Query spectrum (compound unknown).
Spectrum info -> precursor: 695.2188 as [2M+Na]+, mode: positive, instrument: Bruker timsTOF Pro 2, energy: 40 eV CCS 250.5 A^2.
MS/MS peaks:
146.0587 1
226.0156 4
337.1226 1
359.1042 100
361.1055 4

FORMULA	C16H20N2O4S
SMILES	O=C(O)C1CC2CCC1N2S(=O)(=O)N1CCc2ccccc2C1
